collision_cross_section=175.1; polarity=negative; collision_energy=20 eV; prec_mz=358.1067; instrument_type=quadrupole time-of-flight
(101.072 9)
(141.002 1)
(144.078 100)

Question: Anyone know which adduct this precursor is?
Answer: [M+HCOO]-
Question: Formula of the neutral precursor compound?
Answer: C13H19N3O4S
Question: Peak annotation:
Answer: 144.078 C5H10N3O2-, 101.072 C4H9N2O-
Question: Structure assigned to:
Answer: 4-({[2-(benzenesulfonyl)ethyl]carbamoyl}amino)butanamide
Question: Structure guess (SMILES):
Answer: NC(=O)CCCNC(=O)NCCS(=O)(=O)c1ccccc1
